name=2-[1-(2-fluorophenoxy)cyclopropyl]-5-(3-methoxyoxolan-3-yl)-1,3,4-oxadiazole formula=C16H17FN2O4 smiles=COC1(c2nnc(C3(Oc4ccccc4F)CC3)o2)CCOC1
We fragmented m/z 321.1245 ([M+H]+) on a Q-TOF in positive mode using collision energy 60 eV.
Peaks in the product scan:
(69.0341, 7)  (71.0499, 36)  (73.0291, 9)  (75.0234, 3)  (77.0394, 7)  (83.0299, 6)  (89.0394, 13)  (95.0289, 6)
(101.0391, 7)  (101.0605, 21)  (103.0546, 15)  (109.0454, 45)  (115.0549, 100)  (125.0392, 8)  (133.0451, 36)  (146.0525, 5)
Ion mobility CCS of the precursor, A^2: 172.5
